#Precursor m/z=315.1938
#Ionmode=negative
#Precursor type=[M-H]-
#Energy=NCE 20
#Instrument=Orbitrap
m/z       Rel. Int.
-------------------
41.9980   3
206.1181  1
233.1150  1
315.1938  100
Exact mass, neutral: 316.2012. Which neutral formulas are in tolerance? C16H24N6O (-0.3 ppm), C8H26ClFN10 (-1.2 ppm), C21H26F2 (+2.6 ppm), C13H25FN6O2 (-3.9 ppm), C15H28N2O5 (+4.0 ppm); 9 CHNOPSFCl formulas within 5 ppm. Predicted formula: C16H24N6O. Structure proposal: C1CCCN(c2nc3nonc3nc2N2CCCCCC2)CC1.
